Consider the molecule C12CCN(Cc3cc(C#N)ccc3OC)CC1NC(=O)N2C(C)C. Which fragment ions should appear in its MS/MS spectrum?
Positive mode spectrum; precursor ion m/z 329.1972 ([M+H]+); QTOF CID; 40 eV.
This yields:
| mz | INTENSITY |
| ---: | ---: |
| 89.039 | 0.11 |
| 91.055 | 0.04 |
| 116.050 | 0.88 |
| 118.066 | 0.12 |
| 144.055 | 0.08 |
| 146.060 | 1.00 |
CCS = 186.4
